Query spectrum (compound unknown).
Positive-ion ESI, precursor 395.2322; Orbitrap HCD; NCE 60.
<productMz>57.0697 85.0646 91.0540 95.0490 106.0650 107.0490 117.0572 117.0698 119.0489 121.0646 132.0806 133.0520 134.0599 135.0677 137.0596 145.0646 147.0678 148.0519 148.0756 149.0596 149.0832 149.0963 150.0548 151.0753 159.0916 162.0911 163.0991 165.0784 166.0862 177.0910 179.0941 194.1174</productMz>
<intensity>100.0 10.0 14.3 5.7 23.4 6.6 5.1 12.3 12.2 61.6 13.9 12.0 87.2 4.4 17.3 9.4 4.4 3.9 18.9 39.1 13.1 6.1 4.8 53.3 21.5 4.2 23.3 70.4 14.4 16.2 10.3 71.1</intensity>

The [M+H]+ assignment implies a neutral mass of 395.2322 - 1.0073 = 394.2249 Da.
At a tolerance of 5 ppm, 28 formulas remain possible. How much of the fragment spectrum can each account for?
C19H31ClN6O +0.3 ppm, 76%
C18H31N6O2P +0.8 ppm, 100%
C24H30N2O3 -1.8 ppm, 100%
C17H27FN8O2 +2.1 ppm, 100%
C21H31FN2O4 -4.7 ppm, 100%
Tie-break: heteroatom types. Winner C24H30N2O3 (-1.8 ppm, RDBE 11); runner-up C18H31N6O2P needs more element kinds.
Fragments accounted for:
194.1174 C11H16NO2+, loss of C13H15NO
151.0753 C9H11O2+, loss of C15H20N2O
149.0596 C9H9O2+, loss of C15H22N2O
121.0646 C8H9O+, loss of C16H22N2O2
57.0697 C4H9+, loss of C20H22N2O3; butyl cation
Fragment-to-structure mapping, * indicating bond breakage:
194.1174 *NCC(*)c1ccc(OCC)c(OC)c1
151.0753 *c1ccc(OCC)c(OC)c1
149.0596 *c1ccc(OCC)c(OC)c1
121.0646 *c1ccc(OCC)c(*)c1
Identified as CCOc1ccc(C(CNC(=O)CC(C)C)c2c[nH]c3ccccc23)cc1OC (molecular formula C24H30N2O3).
